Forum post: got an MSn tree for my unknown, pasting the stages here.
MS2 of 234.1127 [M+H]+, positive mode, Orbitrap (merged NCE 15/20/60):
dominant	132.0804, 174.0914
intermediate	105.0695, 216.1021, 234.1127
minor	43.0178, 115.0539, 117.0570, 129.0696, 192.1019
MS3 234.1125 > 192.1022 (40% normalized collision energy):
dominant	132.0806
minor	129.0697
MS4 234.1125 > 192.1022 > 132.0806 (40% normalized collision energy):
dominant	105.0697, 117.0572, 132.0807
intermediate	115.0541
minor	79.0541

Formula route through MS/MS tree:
C13H16NO3+ -(C2H2O)-> C11H14NO2+ -(C2H4O2)-> C9H10N+
FORMULA: C13H15NO3
CLASS: Organoheterocyclic compounds / Tetrahydroisoquinolines
SMILES: C1(CC(=O)O)c2ccccc2CCN1C(C)=O
